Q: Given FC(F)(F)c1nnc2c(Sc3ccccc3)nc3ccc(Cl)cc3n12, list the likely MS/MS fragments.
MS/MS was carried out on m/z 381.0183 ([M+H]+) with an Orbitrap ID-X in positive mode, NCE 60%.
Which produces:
Mass Int. ion
253.041 100
95.049 96
271.010 83
109.010 83 C6H5S+
207.973 76
155.967 62
177.009 59
68.994 43 CF3+
251.052 31
249.004 30 C10H3F2N4S+
182.978 26
259.010 22
254.048 21
224.969 20
105.045 19
77.038 19 C6H5+
